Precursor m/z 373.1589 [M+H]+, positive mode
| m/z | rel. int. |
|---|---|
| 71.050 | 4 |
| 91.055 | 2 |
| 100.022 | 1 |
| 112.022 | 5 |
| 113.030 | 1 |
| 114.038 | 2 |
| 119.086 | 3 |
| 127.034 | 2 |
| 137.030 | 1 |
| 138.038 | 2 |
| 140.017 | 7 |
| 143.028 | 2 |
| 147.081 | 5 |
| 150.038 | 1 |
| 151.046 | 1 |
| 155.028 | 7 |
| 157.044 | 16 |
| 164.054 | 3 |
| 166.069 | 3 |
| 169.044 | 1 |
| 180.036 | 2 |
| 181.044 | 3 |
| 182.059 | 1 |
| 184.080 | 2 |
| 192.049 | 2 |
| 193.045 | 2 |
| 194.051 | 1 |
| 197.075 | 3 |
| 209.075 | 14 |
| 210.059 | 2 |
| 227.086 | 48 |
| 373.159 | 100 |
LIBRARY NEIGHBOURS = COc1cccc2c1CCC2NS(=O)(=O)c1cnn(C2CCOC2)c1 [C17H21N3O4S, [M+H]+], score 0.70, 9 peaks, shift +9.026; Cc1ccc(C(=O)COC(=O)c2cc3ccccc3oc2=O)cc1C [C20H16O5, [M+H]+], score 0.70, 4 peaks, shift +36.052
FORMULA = C20H24N2O3S
FRAGMENTS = 209.075 C10H13N2OS+; 157.044 C6H9N2OS+; 155.028 C6H7N2OS+; 147.081 C10H11O+; 140.017 C6H6NOS+; 119.086 C9H11+; 112.022 C5H6NS+; 71.050 C4H7O+
SMILES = Cc1cccc2c1OCCC2NC(=O)c1sc(C2CCCOC2)nc1C
NAME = 4-methyl-N-[(4R)-8-methyl-3,4-dihydro-2H-1-benzopyran-4-yl]-2-(oxan-3-yl)-1,3-thiazole-5-carboxamide
INSTRUMENT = Bruker timsTOF Pro 2
COLLISION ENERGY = stepped 20/40/60 eV
CCS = 197.6
